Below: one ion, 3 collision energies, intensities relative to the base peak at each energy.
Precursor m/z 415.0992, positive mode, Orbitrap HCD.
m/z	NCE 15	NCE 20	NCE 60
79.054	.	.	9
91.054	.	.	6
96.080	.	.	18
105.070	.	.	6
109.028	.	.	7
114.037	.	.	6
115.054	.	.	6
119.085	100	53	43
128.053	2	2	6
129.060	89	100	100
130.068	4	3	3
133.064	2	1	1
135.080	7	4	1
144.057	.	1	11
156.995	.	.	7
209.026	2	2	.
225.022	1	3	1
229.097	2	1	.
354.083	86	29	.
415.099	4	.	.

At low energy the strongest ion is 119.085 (C9H11+), but at high energy 129.060 (C6H11NS+) outgrows it.
Q: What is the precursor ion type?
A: [M+H]+
Q: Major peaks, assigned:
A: 354.083 C16H20NO4S2+; 144.057 C10H8O+; 129.060 C6H11NS+; 119.085 C9H11+
Q: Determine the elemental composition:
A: C17H22N2O6S2
Q: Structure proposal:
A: CC1(C)SCCN(S(=O)(=O)c2ccc(OCC#CCO)cc2)C1C(=O)NO
Q: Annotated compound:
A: Apratastat
